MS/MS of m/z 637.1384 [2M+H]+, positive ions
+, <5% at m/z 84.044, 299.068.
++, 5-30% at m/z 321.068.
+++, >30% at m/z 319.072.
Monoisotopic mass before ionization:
318.0650
Assigned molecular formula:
C13H13F3N2O2S
Give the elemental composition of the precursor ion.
C26H27F6N4O4S2+
From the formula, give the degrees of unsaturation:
7
Elucidated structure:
Cc1ccc(NC(=O)C2CCC(=O)N2)c(SC(F)(F)F)c1
What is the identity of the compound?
N-{4-methyl-2-[(trifluoromethyl)sulfanyl]phenyl}-5-oxopyrrolidine-2-carboxamide
Instrument:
Bruker timsTOF Pro 2
Which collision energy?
20 eV
Collision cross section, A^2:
225.8
